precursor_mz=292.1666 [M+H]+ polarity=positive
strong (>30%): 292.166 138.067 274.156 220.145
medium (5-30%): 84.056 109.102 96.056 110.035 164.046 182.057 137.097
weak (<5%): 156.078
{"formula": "C15H21N3O3", "precursor_ion": "C15H22N3O3+", "neutral_losses": "H2O (water) to 274.156", "groups": "carboxylic acid; amide; pyrazole", "smiles": "O=C(O)CCn1ccc(NC(=O)C2CC3CC3CC2C)n1", "instrument": "Bruker timsTOF Pro 2", "collision_energy": "20/40/60 eV combined", "ccs": "172.4"}
